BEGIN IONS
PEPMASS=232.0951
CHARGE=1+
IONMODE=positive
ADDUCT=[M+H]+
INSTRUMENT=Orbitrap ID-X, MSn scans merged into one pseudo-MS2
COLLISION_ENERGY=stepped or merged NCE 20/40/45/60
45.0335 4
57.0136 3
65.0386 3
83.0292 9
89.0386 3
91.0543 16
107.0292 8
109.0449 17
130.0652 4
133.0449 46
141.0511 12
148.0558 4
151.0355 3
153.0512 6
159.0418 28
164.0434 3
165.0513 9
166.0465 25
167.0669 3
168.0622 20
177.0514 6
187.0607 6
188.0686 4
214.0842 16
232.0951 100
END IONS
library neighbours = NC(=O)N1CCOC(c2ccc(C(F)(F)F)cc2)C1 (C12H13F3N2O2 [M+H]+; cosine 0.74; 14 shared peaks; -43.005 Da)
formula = C11H12F3NO
class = Oxazinanes / Morpholines
smiles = FC(F)(F)c1cccc(C2CNCCO2)c1
name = Flumexadol
